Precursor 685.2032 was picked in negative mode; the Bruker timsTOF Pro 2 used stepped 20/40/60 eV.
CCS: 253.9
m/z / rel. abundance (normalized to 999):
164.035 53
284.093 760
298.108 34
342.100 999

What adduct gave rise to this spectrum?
[2M-H]-
Which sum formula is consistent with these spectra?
C18H17NO6
What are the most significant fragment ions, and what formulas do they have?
342.100 C18H16NO6-, 298.108 C17H16NO4-, 284.093 C16H14NO4-, 164.035 C8H6NO3-
Structure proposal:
O=C(O)COc1ccc(CCNC(=O)c2ccc3c(c2)OCO3)cc1
